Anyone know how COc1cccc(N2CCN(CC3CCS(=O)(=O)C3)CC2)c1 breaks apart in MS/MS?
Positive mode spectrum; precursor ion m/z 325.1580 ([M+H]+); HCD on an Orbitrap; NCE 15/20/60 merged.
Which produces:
67.054 2
69.069 6
119.073 4
133.031 19
135.068 4
148.075 2
150.091 28
176.074 5
190.110 7
325.158 100
